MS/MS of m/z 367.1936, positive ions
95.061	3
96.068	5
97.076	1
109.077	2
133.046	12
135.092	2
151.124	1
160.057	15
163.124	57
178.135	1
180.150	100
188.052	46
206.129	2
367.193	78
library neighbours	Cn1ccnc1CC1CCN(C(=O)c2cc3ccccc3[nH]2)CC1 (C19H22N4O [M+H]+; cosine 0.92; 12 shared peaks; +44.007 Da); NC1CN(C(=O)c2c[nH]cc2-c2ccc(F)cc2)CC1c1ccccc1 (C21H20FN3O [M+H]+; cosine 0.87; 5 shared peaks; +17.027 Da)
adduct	[M+H]+
candidate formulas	C21H23FN4O (+2.0 ppm), C13H22N10O3 (-3.6 ppm), C18H29F3O2S (+6.2 ppm), C23H26O4 (+8.8 ppm); 55 CHNOPSFCl formulas within 10 ppm
formula	C21H23FN4O
precursor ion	C21H24FN4O+
fragments	188.052 C11H7FNO+, 160.057 C10H7FN+, 96.068 C5H8N2+
smiles	Cn1ccnc1CC1CCN(C(=O)c2c[nH]cc2-c2ccc(F)cc2)CC1
instrument	Bruker timsTOF Pro 2
collision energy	stepped 20/40/60 eV
ccs	179.3
